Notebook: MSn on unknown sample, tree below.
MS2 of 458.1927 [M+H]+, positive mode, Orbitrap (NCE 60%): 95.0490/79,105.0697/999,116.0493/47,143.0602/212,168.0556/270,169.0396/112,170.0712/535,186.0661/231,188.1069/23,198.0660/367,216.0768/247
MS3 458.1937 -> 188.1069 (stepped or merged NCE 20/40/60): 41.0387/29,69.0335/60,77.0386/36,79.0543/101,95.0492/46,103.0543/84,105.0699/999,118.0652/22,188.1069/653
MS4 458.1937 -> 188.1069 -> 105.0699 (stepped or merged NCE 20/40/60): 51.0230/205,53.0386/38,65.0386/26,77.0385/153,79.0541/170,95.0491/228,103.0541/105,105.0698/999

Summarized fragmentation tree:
C24H24N7O3+ -(C12H10N6O2)-> C12H14NO+ -(C4H5NO)-> C8H9+
1. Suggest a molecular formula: C24H23N7O3
2. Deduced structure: O=C(Cn1cnc2c(nnn2-c2ccccc2)c1=O)NCc1ccccc1CN1CCCC1=O
